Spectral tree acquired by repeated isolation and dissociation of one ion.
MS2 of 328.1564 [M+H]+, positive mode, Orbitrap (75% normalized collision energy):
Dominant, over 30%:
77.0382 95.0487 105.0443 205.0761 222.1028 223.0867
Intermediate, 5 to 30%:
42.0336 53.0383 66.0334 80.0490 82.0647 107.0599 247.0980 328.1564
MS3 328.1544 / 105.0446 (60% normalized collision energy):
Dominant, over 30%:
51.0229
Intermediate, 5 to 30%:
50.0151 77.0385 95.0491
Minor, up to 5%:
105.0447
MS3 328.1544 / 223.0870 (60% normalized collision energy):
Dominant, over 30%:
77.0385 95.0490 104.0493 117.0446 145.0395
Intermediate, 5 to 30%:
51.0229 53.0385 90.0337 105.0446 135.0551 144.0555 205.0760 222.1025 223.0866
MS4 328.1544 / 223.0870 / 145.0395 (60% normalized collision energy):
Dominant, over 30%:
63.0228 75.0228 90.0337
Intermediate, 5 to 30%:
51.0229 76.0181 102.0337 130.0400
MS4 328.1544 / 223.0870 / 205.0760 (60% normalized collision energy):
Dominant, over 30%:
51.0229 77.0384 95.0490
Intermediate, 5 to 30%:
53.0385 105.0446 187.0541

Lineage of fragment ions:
C20H18N5+, minus C14H13N3 gives C6H5N2+
{"formula": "C20H17N5", "smiles": "Cc1cc(C)nc(Nc2nc(-c3ccccc3)c3ccccc3n2)n1", "name": "N-(4,6-dimethylpyrimidin-2-yl)-4-phenylquinazolin-2-amine"}
